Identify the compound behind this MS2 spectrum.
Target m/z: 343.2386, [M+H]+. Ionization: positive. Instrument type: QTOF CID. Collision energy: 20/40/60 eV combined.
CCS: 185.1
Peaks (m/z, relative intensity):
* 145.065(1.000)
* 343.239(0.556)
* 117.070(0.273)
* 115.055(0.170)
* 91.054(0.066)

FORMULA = C21H30N2O2
SMILES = C1CN(CCC2CCN(C(=O)c3ccc4c(c3)CCC4)CC2)CCO1
